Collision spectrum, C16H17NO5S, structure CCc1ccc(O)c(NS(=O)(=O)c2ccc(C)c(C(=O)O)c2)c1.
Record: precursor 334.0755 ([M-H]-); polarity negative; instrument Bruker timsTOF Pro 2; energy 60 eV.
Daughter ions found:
strong (>30%): 135.045 [C8H7O2-] 109.012 [C6H5S-] 155.018 [C7H7O2S-]
medium (5-30%): 91.055 [C7H7-] 63.963 [O2S-] 80.981 137.007 [C7H5OS-] 107.050 [C7H7O-] 136.077 [C8H10NO-]
weak (<5%): 93.988 106.042 [C7H6O-] 120.005 [C7H4S-]
Ion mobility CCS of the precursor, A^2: 166.6
